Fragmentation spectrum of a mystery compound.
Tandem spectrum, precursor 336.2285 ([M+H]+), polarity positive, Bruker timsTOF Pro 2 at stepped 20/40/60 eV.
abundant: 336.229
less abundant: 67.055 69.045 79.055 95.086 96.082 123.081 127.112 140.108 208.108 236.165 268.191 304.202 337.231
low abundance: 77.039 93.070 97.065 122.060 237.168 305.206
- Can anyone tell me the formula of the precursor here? C18H30N3O3+
- Annotate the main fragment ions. 304.202 C17H26N3O2+; 236.165 C14H22NO2+; 123.081 C8H11O+; 96.082 C6H10N+; 95.086 C7H11+
- Determine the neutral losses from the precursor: CH4O (methanol) to 304.202
- Composition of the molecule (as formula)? C18H29N3O3
- How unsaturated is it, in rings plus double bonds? 6
- Which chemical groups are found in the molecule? amide, alcohol, methoxy, imidazole
- In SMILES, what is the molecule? COC1(C(=O)NC2CC(Cn3ccnc3)CC2O)CCCCCC1
- Title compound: rac-N-[(1R,2R)-2-hydroxy-4-[(1H-imidazol-1-yl)methyl]cyclopentyl]-1-methoxycycloheptane-1-carboxamide
